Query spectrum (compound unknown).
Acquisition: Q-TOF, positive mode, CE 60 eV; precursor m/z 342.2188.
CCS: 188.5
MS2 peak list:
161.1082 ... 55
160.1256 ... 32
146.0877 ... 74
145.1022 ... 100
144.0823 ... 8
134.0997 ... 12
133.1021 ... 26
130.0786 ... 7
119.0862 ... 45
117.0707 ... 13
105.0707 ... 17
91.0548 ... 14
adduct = [M+H]+
precursor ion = C20H28N3O2+
formula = C20H27N3O2
rdbe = 9
groups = lactam, benzene ring
smiles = Cc1cc(C(C)(C)C)cc(C)c1Cc1noc(C2CC(=O)N(C)C2)n1
name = 4-{3-[(4-tert-butyl-2,6-dimethylphenyl)methyl]-1,2,4-oxadiazol-5-yl}-1-methylpyrrolidin-2-one
